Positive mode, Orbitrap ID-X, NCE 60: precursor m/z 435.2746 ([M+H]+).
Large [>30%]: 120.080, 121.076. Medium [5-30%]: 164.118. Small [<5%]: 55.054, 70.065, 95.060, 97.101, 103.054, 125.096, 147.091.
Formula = C26H34N4O2
Precursor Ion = C26H35N4O2+
Fragments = 164.118 C9H14N3+, 121.076 C7H9N2+, 120.080 C8H10N+, 97.101 C7H13+
Diagnostic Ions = 120.080 = phenylalanine immonium
Groups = amide; benzene ring; pyridine; piperazine
Smiles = O=C(CC1CCCCC1)NC(Cc1ccccc1)C(=O)N1CCN(c2ccccn2)CC1
Name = 2-CYCLOHEXYL-N-{1-OXO-3-PHENYL-1-[4-(PYRIDIN-2-YL)PIPERAZIN-1-YL]PROPAN-2-YL}ACETAMIDE
